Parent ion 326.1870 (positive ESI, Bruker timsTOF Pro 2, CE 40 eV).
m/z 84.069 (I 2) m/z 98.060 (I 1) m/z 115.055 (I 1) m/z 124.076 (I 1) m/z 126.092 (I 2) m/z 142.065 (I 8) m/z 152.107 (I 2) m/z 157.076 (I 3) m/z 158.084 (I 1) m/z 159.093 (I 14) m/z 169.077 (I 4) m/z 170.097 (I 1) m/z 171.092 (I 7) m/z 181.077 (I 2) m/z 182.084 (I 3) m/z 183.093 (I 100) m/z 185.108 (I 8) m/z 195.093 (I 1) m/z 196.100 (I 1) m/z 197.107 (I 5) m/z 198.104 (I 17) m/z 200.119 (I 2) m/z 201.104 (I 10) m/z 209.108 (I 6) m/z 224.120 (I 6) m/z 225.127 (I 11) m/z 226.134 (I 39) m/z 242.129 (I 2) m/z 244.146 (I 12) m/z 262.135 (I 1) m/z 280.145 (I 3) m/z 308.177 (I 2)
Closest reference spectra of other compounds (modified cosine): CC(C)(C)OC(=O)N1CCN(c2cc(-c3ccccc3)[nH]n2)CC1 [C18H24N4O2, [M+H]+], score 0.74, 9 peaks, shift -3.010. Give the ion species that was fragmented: [M+H]+. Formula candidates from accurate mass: C19H23N3O2 (+2.1 ppm), C9H21F2N9O2 (+3.4 ppm), C18H28ClNO2 (-3.5 ppm), C12H28FN5S2 (+8.3 ppm); 27 CHNOPSFCl formulas within 10 ppm. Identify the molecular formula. C19H23N3O2. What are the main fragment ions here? 244.146 C14H18N3O+; 226.134 C14H16N3+; 201.104 C12H13N2O+; 198.104 C12H12N3+; 185.108 C12H13N2+; 183.093 C12H11N2+; 159.093 C10H11N2+; 142.065 C10H8N+. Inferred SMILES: O=C(C1CCC1)N1CCN(c2nc3ccccc3cc2CO)CC1. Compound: [2-(4-cyclobutanecarbonylpiperazin-1-yl)quinolin-3-yl]methanol.
